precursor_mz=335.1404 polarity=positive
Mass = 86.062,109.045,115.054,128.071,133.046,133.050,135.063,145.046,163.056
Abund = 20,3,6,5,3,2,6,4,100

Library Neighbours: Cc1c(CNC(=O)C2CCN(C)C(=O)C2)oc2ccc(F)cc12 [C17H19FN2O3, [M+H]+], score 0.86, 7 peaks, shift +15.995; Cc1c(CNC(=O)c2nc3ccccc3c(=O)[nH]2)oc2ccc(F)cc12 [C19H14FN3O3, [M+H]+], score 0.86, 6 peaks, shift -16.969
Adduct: [M+H]+
Candidate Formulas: C17H19FN2O4 (+0.7 ppm), C20H18N2O3 (+4.1 ppm), C12H25F2O6P (-7.7 ppm), C17H20ClFN4 (-8.8 ppm), C14H23FN2O4S (-9.4 ppm); 63 CHNOPSFCl formulas within 10 ppm
Formula: C17H19FN2O4
Smiles: CC(=O)N1CC(O)CC1C(=O)NCc1oc2ccc(F)cc2c1C
Instrument: Bruker timsTOF Pro 2
Collision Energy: 40 eV
Ccs: 179.3
